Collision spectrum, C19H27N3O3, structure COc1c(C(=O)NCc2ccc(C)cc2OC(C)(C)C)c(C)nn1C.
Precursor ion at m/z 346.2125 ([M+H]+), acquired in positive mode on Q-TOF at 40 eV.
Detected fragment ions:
strong (>30%): 170.093 153.066 127.087
medium (5-30%): 121.065 138.067 139.050 112.063 138.043 136.076 135.081 182.093
weak (<5%): 290.150 105.070 125.071 111.055 91.054
CCS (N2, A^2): 188.9
